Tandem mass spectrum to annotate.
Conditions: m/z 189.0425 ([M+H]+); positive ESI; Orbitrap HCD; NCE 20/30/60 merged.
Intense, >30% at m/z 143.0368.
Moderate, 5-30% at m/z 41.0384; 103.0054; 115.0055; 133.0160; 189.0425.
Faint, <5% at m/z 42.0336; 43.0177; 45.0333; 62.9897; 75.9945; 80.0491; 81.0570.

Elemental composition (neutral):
C7H9ClN2O2
Structure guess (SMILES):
CCC(C(=O)O)n1cc(Cl)cn1
